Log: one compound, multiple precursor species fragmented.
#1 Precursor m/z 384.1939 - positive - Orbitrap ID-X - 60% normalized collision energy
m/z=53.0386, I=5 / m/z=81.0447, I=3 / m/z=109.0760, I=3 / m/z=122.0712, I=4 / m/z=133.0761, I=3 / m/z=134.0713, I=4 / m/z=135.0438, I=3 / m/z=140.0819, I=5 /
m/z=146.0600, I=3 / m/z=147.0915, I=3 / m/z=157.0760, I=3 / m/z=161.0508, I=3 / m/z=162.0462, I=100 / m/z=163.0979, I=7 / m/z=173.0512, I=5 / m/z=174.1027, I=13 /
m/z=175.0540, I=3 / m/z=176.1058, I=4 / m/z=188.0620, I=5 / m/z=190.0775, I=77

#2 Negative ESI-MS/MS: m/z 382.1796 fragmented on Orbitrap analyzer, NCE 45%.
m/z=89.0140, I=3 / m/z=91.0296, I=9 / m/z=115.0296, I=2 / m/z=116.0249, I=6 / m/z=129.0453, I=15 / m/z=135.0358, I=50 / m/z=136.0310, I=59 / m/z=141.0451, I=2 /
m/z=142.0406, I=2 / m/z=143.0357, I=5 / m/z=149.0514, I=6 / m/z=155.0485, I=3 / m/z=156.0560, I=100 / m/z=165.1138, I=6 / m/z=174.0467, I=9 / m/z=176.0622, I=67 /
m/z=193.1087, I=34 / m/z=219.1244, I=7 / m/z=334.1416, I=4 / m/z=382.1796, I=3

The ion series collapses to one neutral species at 383.1866 from 384.1939 as [M+H]+; 383.1869 from 382.1796 as [M-H]-.
formula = C19H22FN7O
fragments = from the [M+H]+ precursor, 190.0775 C10H9FN3+; 174.1027 C10H12N3+; 173.0512 C10H6FN2+; 163.0979 C8H11N4+; 162.0462 C8H5FN3+
smiles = Cc1nc(C(=O)N(C)C)nc(N2CCC(Nc3ncc(C#N)cc3F)C2)c1C
